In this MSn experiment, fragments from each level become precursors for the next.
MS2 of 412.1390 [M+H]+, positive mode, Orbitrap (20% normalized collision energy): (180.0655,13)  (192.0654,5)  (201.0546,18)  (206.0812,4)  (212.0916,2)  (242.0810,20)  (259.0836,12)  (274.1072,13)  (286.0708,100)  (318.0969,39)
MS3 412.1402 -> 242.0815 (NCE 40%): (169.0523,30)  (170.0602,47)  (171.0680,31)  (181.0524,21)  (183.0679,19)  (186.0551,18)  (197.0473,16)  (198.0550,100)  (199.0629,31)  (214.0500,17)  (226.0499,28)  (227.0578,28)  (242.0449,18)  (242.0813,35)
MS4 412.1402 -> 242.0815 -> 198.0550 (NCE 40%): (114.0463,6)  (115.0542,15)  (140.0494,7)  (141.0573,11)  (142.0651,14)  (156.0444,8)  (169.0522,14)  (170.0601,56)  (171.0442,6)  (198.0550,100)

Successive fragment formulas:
C22H22NO7+ -(C8H10O4)-> C14H12NO3+ -(C2H4O)-> C12H8NO2+
1. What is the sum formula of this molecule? C22H21NO7
2. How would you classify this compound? Benzenoids > Benzene and substituted derivatives > Anilides
3. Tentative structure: COC(=O)c1cc(OC)c(OC)cc1NC(=O)c1ccoc1COc1ccccc1
